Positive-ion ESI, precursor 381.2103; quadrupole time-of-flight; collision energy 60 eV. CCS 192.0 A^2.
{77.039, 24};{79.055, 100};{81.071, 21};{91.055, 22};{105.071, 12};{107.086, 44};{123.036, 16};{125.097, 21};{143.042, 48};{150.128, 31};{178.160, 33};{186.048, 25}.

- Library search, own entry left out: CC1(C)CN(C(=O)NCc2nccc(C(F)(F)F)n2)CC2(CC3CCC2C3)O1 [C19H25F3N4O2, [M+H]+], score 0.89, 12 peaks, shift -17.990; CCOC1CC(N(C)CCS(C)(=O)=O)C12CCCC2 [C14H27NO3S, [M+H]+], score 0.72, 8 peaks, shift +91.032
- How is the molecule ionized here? [M+H]+
- State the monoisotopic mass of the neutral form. 380.2024
- Anyone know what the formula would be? C19H26F2N4O2
- Output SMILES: CC1(C)CN(C(=O)NCc2nccc(C(F)F)n2)CC2(CC3CCC2C3)O1
